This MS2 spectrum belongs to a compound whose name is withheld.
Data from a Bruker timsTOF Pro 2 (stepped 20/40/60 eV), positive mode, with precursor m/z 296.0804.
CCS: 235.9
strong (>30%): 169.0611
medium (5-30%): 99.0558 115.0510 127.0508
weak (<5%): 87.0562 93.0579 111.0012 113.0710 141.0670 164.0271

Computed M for [M+H]+: 296.0804 - 1.0073 = 295.0731
Mass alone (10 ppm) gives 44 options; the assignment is C13H14ClN3O3, error +2.6 ppm, RDBE 8.
Main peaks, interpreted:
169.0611 C7H9N2O3+, loss of C6H6ClN
164.0271 C9H7ClN+, loss of C4H8N2O3
127.0508 C5H7N2O2+, loss of C8H8ClNO
115.0510 C4H7N2O2+, loss of C9H8ClNO
99.0558 C4H7N2O+, loss of C9H8ClNO2
Fragment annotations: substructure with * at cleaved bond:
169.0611 *C(=O)CCN1C(=O)CN(C)C1=O
127.0508 *CN1C(=O)CN(C)C1=O
115.0510 *N1C(=O)CN(C)C1=O
Best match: N-(3-chlorophenyl)-3-(3-methyl-2,5-dioxoimidazolidin-1-yl)propanamide (C13H14ClN3O3), SMILES N(C(=O)CCN1C(=O)CN(C)C1=O)c1cccc(Cl)c1
